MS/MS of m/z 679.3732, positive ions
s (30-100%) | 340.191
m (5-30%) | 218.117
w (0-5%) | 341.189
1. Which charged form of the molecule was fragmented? [2M+H]+
2. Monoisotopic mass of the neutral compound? 339.1834
3. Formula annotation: C21H25NO3
4. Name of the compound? {3-[4-(2,6-dimethylphenoxy)piperidine-1-carbonyl]phenyl}methanol
5. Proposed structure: Cc1cccc(C)c1OC1CCN(C(=O)c2cccc(CO)c2)CC1
6. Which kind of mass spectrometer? Bruker timsTOF Pro 2
7. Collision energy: 20 eV
8. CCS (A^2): 273.9
